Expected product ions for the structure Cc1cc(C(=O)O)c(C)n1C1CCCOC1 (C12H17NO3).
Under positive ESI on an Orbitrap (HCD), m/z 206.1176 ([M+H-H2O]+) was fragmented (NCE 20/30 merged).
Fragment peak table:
{"peak_list": [[43.018, 140], [57.070, 123], [67.054, 229], [85.064, 132], [122.060, 340], [164.070, 23], [206.118, 999]]}
